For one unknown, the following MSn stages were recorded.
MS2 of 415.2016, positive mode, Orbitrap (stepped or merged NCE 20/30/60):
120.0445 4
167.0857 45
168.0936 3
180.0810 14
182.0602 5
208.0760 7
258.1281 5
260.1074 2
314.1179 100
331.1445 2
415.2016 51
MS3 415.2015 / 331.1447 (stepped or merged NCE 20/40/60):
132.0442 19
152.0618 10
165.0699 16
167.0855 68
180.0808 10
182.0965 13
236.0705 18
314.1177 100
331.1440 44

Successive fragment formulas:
C26H27N2O3+, minus C5H8O gives C21H19N2O2+
1. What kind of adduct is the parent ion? [M+H]+
2. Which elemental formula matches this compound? C26H26N2O3
3. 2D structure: C1(CNC(=O)c2cccc(NC(=O)C(c3ccccc3)c3ccccc3)c2)CCCO1
